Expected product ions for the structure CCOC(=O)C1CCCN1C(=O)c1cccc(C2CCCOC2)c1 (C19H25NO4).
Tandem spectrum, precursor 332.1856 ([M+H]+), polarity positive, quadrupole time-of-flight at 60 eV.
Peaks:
71.0500 217 C4H7O+
77.0394 73 C6H5+
79.0551 82 C6H7+
91.0546 999 C7H7+
103.0547 81 C8H7+
105.0704 387 C8H9+
107.0495 64 C7H7O+
115.0547 292 C9H7+
117.0703 213 C9H9+
119.0498 328 C8H7O+
127.0545 66 C10H7+
128.0626 443 C10H8+
131.0861 78 C10H11+
132.0564 40 C9H8O+
133.0651 51 C9H9O+
141.0704 36 C11H9+
143.0858 33 C11H11+
145.0653 87 C10H9O+
161.0970 54 C11H13O+
189.0919 387 C12H13O2+
